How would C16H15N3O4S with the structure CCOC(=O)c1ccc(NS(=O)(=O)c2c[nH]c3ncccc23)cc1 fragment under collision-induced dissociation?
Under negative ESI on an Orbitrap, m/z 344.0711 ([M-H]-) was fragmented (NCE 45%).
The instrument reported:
**S above 30% of base peak** 117.0452
**M 5-30%** 344.0703; 316.0390; 272.0491; 179.9991; 163.0631; 134.0241; 132.0322
